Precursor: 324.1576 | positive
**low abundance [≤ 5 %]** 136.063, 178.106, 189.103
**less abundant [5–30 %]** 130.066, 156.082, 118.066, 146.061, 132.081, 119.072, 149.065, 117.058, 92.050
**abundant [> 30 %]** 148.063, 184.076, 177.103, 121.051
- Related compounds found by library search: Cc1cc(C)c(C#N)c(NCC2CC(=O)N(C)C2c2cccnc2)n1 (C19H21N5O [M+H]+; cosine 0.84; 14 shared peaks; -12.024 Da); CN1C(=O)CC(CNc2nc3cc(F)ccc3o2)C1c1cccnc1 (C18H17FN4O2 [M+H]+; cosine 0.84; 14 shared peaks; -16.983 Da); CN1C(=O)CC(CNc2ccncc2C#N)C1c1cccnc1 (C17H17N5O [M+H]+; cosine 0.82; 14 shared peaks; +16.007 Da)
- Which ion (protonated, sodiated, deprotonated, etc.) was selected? [M+H]+
- Molecular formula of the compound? C16H17N7O
- Major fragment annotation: 177.103 C10H13N2O+, 148.063 C6H6N5+, 121.051 C5H5N4+
- Connectivity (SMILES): n1cn2ccnc(NCC3CC(=O)N(C)C3c3cccnc3)c2n1
- Instrument: Bruker timsTOF Pro 2
- Collision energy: 40 eV
- CCS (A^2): 175.3
